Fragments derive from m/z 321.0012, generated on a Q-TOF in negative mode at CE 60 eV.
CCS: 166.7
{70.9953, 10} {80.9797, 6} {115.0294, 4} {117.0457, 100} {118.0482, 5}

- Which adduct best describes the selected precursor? [M-H]-
- Which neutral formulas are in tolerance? C13H10N2O4S2 (+0.9 ppm), C8H13F2O7PS (-0.9 ppm), C12H9ClF2O6 (+9.0 ppm); 100 CHNOPSFCl formulas within 10 ppm
- Neutral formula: C13H10N2O4S2
- Product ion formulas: 117.0457 C7H5N2-; 115.0294 C7H3N2-; 80.9797 C4HS-
- Anyone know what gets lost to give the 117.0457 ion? C6H4O4S2
- Candidate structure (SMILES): Cc1cc(S(=O)(=O)Nc2cccc(C#N)c2)sc1C(=O)O
